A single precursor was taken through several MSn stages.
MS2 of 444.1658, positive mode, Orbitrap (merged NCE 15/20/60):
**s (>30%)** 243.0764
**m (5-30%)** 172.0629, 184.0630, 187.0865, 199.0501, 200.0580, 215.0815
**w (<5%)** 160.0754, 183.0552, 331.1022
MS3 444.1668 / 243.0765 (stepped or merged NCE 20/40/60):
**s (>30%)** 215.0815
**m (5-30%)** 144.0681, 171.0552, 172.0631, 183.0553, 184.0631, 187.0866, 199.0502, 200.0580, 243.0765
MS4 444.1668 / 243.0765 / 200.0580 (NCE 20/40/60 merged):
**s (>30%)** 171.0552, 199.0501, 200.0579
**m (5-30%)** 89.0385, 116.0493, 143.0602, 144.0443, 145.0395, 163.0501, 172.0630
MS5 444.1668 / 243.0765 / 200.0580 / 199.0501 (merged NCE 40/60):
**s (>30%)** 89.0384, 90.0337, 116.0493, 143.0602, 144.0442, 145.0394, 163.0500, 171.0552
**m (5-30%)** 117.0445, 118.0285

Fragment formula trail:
C24H22N5O4+, minus C11H11N3O gives C13H11N2O3+, minus C2H3O gives C11H8N2O2+, minus H gives C11H7N2O2+
adduct: [M+H]+
formula: C24H21N5O4
smiles: COc1ccccc1-c1ccc(=O)n(CC(=O)Nc2ccccc2-c2ccc(=O)n(C)n2)n1
